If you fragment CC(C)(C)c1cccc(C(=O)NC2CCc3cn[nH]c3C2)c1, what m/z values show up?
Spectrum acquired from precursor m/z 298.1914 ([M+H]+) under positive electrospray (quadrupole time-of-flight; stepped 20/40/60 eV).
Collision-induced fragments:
77.039 3; 94.066 9; 121.077 100; 161.097 8; 178.123 2; 298.192 16
